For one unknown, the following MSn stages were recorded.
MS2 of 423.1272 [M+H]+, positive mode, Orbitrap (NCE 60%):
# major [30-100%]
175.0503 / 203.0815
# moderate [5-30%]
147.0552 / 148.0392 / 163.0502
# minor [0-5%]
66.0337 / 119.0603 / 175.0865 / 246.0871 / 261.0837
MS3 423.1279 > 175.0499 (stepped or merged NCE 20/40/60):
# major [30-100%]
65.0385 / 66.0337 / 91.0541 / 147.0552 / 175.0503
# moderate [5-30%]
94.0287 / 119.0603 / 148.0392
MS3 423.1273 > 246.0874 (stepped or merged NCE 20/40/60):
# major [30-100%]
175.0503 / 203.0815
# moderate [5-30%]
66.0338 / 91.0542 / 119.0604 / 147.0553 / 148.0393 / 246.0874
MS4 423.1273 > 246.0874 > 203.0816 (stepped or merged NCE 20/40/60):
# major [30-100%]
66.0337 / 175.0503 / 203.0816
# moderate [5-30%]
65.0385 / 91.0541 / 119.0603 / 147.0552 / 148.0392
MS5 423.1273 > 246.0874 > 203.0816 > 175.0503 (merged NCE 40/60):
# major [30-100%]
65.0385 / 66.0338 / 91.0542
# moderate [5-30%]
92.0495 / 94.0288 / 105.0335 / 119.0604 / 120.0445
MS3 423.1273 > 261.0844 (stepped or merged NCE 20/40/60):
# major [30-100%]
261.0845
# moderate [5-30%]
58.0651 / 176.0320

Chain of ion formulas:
C19H18F3N4O4+ -(C10H11F3N2O2)-> C9H7N2O2+
C19H18F3N4O4+ -(C7H6F3NO)-> C12H12N3O3+ -(CHNO)-> C11H11N2O2+ -(C2H4)-> C9H7N2O2+
C19H18F3N4O4+ -(C8H6N2O2)-> C11H12F3N2O2+
FORMULA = C19H17F3N4O4
SMILES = O=C(NCCCn1nc(-c2ccco2)ccc1=O)Nc1ccc(OC(F)(F)F)cc1
